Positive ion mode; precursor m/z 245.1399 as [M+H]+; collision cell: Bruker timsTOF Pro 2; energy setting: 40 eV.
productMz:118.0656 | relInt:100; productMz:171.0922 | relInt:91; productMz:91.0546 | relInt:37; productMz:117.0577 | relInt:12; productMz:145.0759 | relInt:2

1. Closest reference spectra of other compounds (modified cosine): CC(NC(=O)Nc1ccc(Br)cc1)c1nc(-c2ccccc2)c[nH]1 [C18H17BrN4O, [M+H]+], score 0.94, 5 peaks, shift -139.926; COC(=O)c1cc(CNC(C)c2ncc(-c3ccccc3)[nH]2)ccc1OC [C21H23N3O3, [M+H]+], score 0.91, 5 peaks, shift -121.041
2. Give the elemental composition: C13H16N4O
3. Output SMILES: CNC(=O)NC(C)c1nc(-c2ccccc2)c[nH]1
